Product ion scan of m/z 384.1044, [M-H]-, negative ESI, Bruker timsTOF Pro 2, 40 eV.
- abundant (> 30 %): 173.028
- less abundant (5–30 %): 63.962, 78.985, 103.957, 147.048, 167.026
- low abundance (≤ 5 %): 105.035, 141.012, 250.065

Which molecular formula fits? C18H24ClNO4S. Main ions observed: 173.028 C7H9O3S-; 167.026 C9H8ClO-; 78.985 CH3O2S-. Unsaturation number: 7. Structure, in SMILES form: CC1C(c2cccc(Cl)c2)OCCN1C(=O)CS(=O)(=O)C1CCCC1.
